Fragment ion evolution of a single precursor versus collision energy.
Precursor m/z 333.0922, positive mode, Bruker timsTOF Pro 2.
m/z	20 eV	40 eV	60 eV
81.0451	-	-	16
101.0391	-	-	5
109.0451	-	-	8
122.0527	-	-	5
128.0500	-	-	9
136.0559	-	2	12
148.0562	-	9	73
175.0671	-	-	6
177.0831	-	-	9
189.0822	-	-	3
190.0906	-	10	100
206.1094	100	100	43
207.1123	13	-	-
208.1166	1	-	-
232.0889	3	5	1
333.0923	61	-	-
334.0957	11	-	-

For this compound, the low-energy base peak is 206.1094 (C11H13FN3+) and the high-energy base peak is 190.0906 (C11H11FN2+).
{"adduct": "[M+H]+", "fragments": "206.1094 C11H13FN3+; 190.0906 C11H11FN2+; 136.0559 C8H7FN+; 81.0451 C4H5N2+", "formula": "C16H14ClFN4O", "name": "4-chloro-N-{[3-fluoro-4-(2-methyl-1H-imidazol-1-yl)phenyl]methyl}-1H-pyrrole-2-carboxamide", "smiles": "Cc1nccn1-c1ccc(CNC(=O)c2cc(Cl)c[nH]2)cc1F"}
